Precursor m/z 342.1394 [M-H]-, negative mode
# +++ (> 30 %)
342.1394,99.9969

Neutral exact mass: 343.1467
Give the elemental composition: C17H21N5OS
2D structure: CCN1CCN(C(c2ccccc2)c2sc3ncnn3c2O)CC1
MS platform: Orbitrap ID-X
Which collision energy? NCE 20%
